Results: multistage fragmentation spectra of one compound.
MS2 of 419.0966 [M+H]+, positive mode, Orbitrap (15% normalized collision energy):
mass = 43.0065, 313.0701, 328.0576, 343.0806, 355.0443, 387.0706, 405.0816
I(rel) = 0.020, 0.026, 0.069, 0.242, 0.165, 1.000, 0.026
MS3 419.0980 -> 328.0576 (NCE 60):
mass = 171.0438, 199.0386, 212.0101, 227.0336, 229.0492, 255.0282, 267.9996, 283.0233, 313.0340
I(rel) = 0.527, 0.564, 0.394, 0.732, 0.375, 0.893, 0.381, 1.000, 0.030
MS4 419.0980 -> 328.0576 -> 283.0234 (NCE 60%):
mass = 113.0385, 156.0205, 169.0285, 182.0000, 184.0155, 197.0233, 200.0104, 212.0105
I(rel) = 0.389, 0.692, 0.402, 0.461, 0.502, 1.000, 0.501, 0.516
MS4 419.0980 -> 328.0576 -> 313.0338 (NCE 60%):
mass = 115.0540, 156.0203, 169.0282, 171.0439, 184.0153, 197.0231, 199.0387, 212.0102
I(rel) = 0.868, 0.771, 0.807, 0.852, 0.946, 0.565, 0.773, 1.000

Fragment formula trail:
C20H19O10+ -(C3H7O3)-> C17H12O7+ -(C2H5O)-> C15H7O6+
C20H19O10+ -(C3H7O3)-> C17H12O7+ -(CH3)-> C16H9O7+
State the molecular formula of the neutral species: C20H18O10
What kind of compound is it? Hydrolyzable tannins
Proposed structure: c12c(c(OC)cc(C(=O)OC)c1-c1c(C(=O)OC)cc(OC)c3c1OCO3)OCO2
Give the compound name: Bifendate
